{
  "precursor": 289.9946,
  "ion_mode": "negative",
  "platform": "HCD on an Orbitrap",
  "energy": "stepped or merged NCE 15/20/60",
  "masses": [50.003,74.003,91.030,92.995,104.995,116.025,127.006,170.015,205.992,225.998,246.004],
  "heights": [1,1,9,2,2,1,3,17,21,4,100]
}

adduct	[M-H]-
formula	C10H5ClF3N3O2
smiles	O=C(O)c1cnn(-c2ncccc2Cl)c1C(F)(F)F
